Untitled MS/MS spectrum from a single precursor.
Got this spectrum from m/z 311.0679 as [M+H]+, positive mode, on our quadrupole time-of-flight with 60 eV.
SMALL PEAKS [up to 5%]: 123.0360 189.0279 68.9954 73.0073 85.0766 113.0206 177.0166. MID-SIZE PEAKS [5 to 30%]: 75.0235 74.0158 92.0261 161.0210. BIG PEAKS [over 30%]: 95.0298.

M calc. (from [M+H]+): 311.0679 - 1.0073 = 310.0606 Da
Formula: C11H13F3N2O3S, +2.3 ppm, RDBE 5 (one of 75 candidates at 10 ppm).
Explained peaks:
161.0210 C7H4F3O+, loss of C4H10N2O2S
92.0261 C6H4O+, loss of C5H10F3N2O2S
The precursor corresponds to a C11H13F3N2O3S species with structure NC1CCN(S(=O)(=O)c2ccc(OC(F)(F)F)cc2)C1.
